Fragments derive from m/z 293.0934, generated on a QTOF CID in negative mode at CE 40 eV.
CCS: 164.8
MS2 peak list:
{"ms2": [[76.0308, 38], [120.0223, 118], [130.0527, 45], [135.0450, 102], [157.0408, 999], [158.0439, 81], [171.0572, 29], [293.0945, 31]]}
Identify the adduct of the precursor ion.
[M-H]-
So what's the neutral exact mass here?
294.1004
Formula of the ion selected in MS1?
C17H13N2O3-
Fragment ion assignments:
157.0408 C9H5N2O-, 135.0450 C8H7O2-, 120.0223 C7H4O2-, 76.0308 C6H4-
Propose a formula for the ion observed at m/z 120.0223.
C7H4O2-
Seeing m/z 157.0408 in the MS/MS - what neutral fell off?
C8H8O2
From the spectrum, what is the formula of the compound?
C17H14N2O3
RDBE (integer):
12
Substructures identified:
ester, amide, methoxy, benzene ring, indole
Give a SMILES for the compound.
COC(=O)c1cccc(C(=O)Nc2cccc3[nH]ccc23)c1
